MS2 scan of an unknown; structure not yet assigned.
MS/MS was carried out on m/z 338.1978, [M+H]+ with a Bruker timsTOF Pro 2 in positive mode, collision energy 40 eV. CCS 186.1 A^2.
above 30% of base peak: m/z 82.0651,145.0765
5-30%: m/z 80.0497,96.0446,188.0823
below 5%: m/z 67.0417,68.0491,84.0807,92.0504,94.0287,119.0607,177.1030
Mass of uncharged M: 337.1903
Formula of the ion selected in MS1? C19H24N5O+
Which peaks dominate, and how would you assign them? 188.0823 C10H10N3O+, 145.0765 C9H9N2+, 96.0446 C5H6NO+, 82.0651 C5H8N+, 80.0497 C5H6N+
What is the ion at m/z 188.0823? C10H10N3O+
Product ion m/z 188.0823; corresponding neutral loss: C9H14N2
Any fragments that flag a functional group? 84.0807 = tetrahydropyridinium (piperidine type)
What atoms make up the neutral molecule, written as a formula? C19H23N5O
DBE: 11
What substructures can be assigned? amide, secondary amine, benzene ring, piperidine, imidazole
Any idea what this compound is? N-[(1S)-1-(1H-1,3-benzodiazol-2-yl)ethyl]-1-(piperidin-4-yl)-1H-pyrrole-2-carboxamide
Assigned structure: CC(NC(=O)c1cccn1C1CCNCC1)c1nc2ccccc2[nH]1
